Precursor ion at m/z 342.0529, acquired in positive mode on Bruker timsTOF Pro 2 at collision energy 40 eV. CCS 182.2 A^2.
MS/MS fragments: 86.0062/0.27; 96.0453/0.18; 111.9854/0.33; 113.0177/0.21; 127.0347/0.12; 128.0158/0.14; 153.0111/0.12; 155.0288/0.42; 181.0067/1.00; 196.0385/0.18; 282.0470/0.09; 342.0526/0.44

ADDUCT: [M+H]+
FORMULA: C14H10F3N3O2S
GROUPS: amide; thioether; benzene ring; pyrimidine; trifluoromethyl
SMILES: O=C(Nc1cccc(C(F)(F)F)c1)c1cnc2n(c1=O)CCS2
